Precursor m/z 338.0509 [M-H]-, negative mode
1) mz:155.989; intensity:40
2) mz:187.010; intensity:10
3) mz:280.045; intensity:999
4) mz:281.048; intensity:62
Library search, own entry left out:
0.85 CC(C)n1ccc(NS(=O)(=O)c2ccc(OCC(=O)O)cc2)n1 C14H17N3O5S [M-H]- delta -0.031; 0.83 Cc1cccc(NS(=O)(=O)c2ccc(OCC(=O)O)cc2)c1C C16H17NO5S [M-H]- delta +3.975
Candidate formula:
C15H14FNO5S
Connectivity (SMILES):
Cc1ccc(F)c(NS(=O)(=O)c2ccc(OCC(=O)O)cc2)c1
Which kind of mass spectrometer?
Bruker timsTOF Pro 2
Which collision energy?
20 eV
Collision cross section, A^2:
177.7
